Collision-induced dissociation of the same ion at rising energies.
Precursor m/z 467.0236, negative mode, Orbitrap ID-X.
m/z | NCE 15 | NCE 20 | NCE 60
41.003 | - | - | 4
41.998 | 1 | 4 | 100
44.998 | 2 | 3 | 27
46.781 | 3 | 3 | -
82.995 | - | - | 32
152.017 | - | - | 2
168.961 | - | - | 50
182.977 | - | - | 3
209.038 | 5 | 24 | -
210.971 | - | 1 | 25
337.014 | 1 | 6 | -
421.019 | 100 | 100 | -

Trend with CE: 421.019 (C19H15Cl2N2O3S-) dominant early, 41.998 (CNO-) dominant late.
1. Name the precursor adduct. [M+HCOO]-
2. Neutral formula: C19H16Cl2N2O3S
3. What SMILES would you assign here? c1ccc(C(=O)NCCCNC(=O)c2ccc(-c3ccc(Cl)c(Cl)c3)o2)s1
